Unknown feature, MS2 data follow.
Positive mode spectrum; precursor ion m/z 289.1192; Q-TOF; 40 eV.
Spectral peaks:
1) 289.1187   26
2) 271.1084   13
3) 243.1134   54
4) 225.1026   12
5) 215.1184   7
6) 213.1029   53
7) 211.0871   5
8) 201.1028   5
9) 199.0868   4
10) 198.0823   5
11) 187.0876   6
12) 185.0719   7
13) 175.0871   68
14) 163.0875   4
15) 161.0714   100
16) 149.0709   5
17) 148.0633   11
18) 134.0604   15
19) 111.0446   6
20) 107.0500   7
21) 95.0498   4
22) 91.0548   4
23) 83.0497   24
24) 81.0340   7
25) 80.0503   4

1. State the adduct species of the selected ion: [M+H]+
2. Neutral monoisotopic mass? 288.1110
3. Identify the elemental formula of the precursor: C15H17N2O4+
4. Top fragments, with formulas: 271.1084 C15H15N2O3+, 243.1134 C14H15N2O2+, 225.1026 C14H13N2O+, 213.1029 C13H13N2O+, 175.0871 C10H11N2O+, 161.0714 C9H9N2O+, 134.0604 C8H8NO+, 83.0497 C5H7O+
5. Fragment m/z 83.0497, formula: C5H7O+
6. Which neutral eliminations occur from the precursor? H2O (water) to 271.1084; CH2O2 (formic acid (or H2O + CO)) to 243.1134
7. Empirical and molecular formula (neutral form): C15H16N2O4
8. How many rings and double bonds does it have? 9
9. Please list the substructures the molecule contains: carboxylic acid; aniline nitrogen; benzene ring; pyrrolidine
10. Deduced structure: Cc1cccc2nc(N3CC4COCC4(C(=O)O)C3)oc12
